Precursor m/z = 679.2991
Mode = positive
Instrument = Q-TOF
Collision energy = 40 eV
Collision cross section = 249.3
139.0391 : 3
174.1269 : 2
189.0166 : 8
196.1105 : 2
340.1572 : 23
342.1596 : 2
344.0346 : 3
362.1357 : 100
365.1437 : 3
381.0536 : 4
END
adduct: [2M+H]+
precursor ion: C40H43N2O8+
fragments: 340.1572 C20H22NO4+; 189.0166 C10H5O4+
formula: C20H21NO4
rdbe: 11
groups: carboxylic acid; amide; benzene ring; furan
smiles: Cc1coc(CC(=O)O)c1C(=O)N1Cc2cccc3c2C(CCC3)C1
name: 2-(3-{3-azatricyclo[7.3.1.0,5,13]trideca-1(13),9,11-triene-3-carbonyl}-4-methylfuran-2-yl)acetic acid
